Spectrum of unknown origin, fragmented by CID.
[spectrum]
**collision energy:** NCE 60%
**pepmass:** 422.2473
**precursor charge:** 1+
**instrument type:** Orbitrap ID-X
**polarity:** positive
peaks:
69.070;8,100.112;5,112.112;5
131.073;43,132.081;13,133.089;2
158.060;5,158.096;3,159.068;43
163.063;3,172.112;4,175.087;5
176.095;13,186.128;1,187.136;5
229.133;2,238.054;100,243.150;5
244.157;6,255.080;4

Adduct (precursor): [M+H]+. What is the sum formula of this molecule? C22H35N3O3S. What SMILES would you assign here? CC1CCN(C(CNC(=O)c2ccc3c(c2)CCCN3S(C)(=O)=O)C(C)C)CC1.
